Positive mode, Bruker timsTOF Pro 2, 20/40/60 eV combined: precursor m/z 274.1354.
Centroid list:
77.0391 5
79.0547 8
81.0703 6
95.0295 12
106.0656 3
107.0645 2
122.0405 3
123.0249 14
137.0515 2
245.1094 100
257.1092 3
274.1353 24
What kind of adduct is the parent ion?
[M+H]+
Determine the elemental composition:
C15H16FN3O
Structure, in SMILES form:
Fc1cccc(-c2nnc(C3CC34CCNCC4)o2)c1
